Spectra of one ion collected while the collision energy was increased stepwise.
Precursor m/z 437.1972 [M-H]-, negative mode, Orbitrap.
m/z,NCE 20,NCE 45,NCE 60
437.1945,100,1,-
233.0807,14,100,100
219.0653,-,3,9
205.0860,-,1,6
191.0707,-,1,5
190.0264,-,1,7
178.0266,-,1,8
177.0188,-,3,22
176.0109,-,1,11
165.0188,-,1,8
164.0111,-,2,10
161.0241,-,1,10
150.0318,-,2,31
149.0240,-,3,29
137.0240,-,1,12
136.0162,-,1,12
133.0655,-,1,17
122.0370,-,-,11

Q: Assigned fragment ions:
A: 233.0807 C13H13O4-; 177.0188 C9H5O4-; 176.0109 C9H4O4-; 164.0111 C8H4O4-; 150.0318 C8H6O3-; 149.0240 C8H5O3-; 137.0240 C7H5O3-; 136.0162 C7H4O3-
Q: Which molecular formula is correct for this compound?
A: C26H30O6
Q: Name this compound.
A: Tomentosanol A
Q: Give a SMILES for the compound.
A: C=CC(C)(C)c1cc(C2COc3cc(O)c(CC=C(C)C)c(O)c3C2=O)c(OC)cc1O
Q: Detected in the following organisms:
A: Sophora tonkinensis, Sophora tomentosa
